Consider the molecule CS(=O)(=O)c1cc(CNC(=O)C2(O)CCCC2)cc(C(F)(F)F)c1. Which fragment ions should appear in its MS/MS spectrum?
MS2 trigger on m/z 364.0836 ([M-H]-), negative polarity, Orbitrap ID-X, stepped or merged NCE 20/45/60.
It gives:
41.9981 32 (CNO-) / 44.9979 43 / 63.9619 65 (O2S-) / 78.9854 259 (CH3O2S-) / 83.0499 83 (C5H7O-)
98.0242 60 (C4H4NO2-) / 106.0657 54 (C7H8N-) / 107.0691 31 / 111.0448 31 (C6H7O2-) / 160.0135 189
188.0688 808 (C9H9F3N-) / 189.0744 52 / 208.0781 49 / 218.1011 42 / 223.0041 465
232.0245 32 (C9H8F2NO2S-) / 252.0313 211 (C9H9F3NO2S-) / 364.0837 999 (C15H17F3NO4S-)
